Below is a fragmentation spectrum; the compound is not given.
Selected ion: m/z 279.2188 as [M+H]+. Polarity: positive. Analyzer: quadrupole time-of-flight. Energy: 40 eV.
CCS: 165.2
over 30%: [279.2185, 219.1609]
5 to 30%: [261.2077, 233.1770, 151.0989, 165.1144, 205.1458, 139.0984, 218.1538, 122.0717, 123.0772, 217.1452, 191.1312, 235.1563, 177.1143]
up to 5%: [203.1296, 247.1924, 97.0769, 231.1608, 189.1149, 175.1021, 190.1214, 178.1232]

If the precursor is [M+H]+, then M = 279.2188 - 1.0073 = 278.2115 Da.
The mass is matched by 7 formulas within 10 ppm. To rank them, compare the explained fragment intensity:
C15H26N4O +3.1 ppm, 90%
C8H23FN10 +8.6 ppm, 55%
C14H30O5 +7.9 ppm, 47%
C13H31N2O2P -2.8 ppm, 45%
C12H27FN4O2 -1.0 ppm, 38%
m/z 261.2077 fits C15H26N4O (as C15H25N4+) and rules out C8H23FN10.
Note: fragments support C15H26N4O best. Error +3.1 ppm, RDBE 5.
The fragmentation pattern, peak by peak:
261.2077 C15H25N4+, loss of water (H2O)
233.1770 C13H21N4+, loss of C2H6O
219.1609 C12H19N4+, loss of C3H8O
165.1144 C8H13N4+, loss of C7H14O
151.0989 C7H11N4+, loss of C8H16O
Possible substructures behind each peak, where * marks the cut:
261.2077 *CC1(C(C)C)CCCN(c2ccnc(N(C)C)n2)C1
219.1609 *CC1(*)CCCN(c2ccnc(N(C)C)n2)C1
The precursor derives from {1-[2-(dimethylamino)pyrimidin-4-yl]-3-(propan-2-yl)piperidin-3-yl}methanol (C15H26N4O), SMILES CC(C)C1(CO)CCCN(c2ccnc(N(C)C)n2)C1.
